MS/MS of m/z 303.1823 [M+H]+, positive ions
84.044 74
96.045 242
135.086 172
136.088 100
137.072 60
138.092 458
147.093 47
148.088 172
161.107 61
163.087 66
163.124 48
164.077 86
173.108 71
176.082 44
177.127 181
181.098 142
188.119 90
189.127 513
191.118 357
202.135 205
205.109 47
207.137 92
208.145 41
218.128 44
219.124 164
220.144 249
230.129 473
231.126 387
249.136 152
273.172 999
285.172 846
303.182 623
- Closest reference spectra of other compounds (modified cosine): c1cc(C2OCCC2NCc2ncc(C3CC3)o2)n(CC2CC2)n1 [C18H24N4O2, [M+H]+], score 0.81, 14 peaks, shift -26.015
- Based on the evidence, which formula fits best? C16H22N4O2
- Label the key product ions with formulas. 285.172 C16H21N4O+; 273.172 C15H21N4O+; 231.126 C12H15N4O+; 230.129 C13H16N3O+; 138.092 C8H12NO+
- 2D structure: C1CC1Cn1nccc1C1OCCC1NCc1ncc(C)o1
- Which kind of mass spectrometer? Bruker timsTOF Pro 2
- Energy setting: 20 eV
- Collision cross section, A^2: 169.9
